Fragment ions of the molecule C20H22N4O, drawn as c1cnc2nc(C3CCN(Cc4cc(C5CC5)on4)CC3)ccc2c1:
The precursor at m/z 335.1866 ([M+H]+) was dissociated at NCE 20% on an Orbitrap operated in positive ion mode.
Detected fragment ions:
[124.076]=0.03 [C7H10NO+]
[212.118]=0.03 [C13H14N3+]
[226.134]=0.49 [C14H16N3+]
[335.186]=1.00 [C20H23N4O+]
